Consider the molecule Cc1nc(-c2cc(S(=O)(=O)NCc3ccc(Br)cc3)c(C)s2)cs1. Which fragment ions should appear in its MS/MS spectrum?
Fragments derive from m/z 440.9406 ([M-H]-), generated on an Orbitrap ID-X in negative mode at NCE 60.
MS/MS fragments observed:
strong (>30%): 64.9697 [HO2S-]
medium (5-30%): 63.9619 [O2S-] 194.0095 [C9H8NS2-]
weak (<5%): 78.9183 [Br-] 152.9831
